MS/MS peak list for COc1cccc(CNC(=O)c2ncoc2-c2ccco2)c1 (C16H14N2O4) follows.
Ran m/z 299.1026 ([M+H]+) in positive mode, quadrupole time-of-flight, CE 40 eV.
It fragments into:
M/Z	INTENSITY
77.039	0.10
78.046	0.04
91.055	0.35
106.029	0.07
106.042	0.04
121.065	1.00
162.019	0.05
Collision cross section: 166.2
